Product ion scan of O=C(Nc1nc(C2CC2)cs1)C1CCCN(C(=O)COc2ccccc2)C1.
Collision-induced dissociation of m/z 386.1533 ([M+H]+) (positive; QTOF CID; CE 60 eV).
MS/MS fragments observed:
- 30-100%: 77.039, 94.066, 107.050, 113.017, 141.049, 152.071
- 5-30%: 82.066, 153.049
